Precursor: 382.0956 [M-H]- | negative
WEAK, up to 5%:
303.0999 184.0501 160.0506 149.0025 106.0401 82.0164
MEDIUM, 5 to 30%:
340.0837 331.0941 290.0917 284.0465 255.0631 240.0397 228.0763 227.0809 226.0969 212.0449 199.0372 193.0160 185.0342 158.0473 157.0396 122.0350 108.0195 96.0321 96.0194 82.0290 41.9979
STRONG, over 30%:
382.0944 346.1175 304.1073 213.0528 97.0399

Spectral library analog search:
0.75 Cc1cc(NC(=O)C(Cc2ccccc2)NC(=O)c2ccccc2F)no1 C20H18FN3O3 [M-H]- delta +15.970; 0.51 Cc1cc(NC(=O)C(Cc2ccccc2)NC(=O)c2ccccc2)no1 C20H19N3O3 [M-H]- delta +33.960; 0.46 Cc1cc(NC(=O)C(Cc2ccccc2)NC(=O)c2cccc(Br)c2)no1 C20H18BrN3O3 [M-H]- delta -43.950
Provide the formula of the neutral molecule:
C20H18ClN3O3
Can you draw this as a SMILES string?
Cc1cc(NC(=O)C(Cc2ccccc2)NC(=O)c2ccccc2Cl)no1
Which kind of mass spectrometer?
Orbitrap ID-X
CE:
merged NCE 15/20/60
